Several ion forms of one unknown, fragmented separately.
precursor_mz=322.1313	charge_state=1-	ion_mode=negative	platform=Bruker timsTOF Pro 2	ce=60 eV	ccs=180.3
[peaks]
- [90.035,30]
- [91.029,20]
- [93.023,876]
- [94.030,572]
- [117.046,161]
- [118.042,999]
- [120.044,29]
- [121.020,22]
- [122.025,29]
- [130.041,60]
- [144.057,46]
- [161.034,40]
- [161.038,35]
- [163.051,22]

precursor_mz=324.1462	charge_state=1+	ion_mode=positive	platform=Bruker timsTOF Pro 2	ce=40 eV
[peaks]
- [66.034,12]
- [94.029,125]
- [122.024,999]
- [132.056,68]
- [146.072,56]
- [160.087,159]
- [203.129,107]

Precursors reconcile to 323.1386 from 322.1313 as [M-H]-, 323.1389 from 324.1462 as [M+H]+.
1. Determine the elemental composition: C17H17N5O2
2. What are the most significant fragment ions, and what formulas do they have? from the [M+H]+ precursor, 203.129 C11H15N4+; 160.087 C9H10N3+; 132.056 C7H6N3+; 122.024 C6H4NO2+; 94.029 C5H4NO+
3. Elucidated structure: N#Cc1cccnc1N1CCCN(C(=O)c2ccc(O)nc2)CC1
